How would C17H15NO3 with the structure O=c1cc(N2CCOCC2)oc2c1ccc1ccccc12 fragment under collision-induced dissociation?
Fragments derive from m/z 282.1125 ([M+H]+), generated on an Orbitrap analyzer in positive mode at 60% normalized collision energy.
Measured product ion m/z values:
- [68.0494,119] (C4H6N+)
- [70.0286,122] (C3H4NO+)
- [94.0286,208]
- [105.0334,144]
- [112.0756,488]
- [115.0541,266]
- [128.0620,354]
- [129.0698,112]
- [138.0548,133]
- [141.0698,459]
- [143.0491,287]
- [143.0854,340]
- [145.0647,96]
- [153.0698,219] (C12H9+)
- [169.0649,110] (C12H9O+)
- [171.0440,1000]
- [171.0804,314]
- [197.0597,179] (C13H9O2+)
- [238.0864,282] (C15H12NO2+)
- [282.1126,507] (C17H16NO3+)
